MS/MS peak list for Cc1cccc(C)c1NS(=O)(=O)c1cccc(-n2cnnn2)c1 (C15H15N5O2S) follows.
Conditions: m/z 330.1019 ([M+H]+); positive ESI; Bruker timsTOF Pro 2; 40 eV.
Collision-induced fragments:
mass/charge abundance ion
120.0813 100 C8H10N+
146.0594 23
91.0548 11 C7H7+
77.0395 11 C6H5+
106.0658 9 C7H8N+
103.0549 8 C8H7+
93.0705 8 C7H9+
118.0530 5
92.0501 5
119.0608 4
79.0550 2 C6H7+
76.0317 2 C6H4+
